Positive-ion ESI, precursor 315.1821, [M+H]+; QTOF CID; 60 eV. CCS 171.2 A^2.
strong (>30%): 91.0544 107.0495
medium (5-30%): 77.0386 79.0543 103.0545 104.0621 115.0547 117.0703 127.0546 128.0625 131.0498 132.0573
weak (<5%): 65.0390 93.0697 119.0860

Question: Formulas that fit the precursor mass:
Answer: C9H24ClFN8O (+0.8 ppm), C17H22N4O2 (+1.7 ppm), C15H27N2O3P (-3.5 ppm), C16H27ClN2O2 (-4.1 ppm), C12H22F4N4O (+5.9 ppm); 28 CHNOPSFCl formulas within 10 ppm
Question: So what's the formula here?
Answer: C17H22N4O2
Question: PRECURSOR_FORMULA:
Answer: C17H23N4O2+
Question: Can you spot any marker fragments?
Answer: 91.0544 = benzyl/tropylium; 77.0386 = phenyl
Question: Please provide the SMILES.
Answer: COC1CN(Cc2ccccc2OC2CC2)CC1c1c[nH]nn1
